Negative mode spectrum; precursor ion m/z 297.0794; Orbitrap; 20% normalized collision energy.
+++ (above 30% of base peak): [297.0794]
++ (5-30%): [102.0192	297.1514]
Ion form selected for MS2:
[M-H]-
Which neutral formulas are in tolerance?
C15H11FN4O2 (+0.2 ppm), C9H16ClF5N2O (-1.5 ppm), C17H15ClN2O (-2.1 ppm); 21 CHNOPSFCl formulas within 5 ppm
Based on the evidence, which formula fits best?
C15H11FN4O2
Connectivity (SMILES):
O=C(c1ccc2n[nH]c(=O)n2c1)N1CCc2cc(F)ccc21
Annotated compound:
6-(5-fluoro-2,3-dihydro-1H-indole-1-carbonyl)-2H,3H-[1,2,4]triazolo[4,3-a]pyridin-3-one
